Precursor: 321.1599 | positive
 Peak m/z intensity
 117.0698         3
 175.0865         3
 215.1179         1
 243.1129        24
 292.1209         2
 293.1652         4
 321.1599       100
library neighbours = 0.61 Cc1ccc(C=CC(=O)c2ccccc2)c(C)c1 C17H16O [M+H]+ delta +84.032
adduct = [M+H]+
formula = C20H20N2O2
smiles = O=C1CCCN1c1ccc(NC(=O)C2(c3ccccc3)CC2)cc1
instrument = Orbitrap ID-X
collision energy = NCE 20
